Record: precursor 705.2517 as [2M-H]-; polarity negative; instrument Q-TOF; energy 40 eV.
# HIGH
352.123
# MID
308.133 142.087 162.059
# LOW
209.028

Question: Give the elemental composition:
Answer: C17H23NO5S
Question: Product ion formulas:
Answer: 352.123 C17H22NO5S-, 308.133 C16H22NO3S-, 142.087 C7H12NO2-
Question: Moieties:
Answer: carboxylic acid, sulfonamide, benzene ring, piperidine
Question: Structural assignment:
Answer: O=C(O)CC1CCCCN1S(=O)(=O)CCc1ccc2c(c1)CCO2
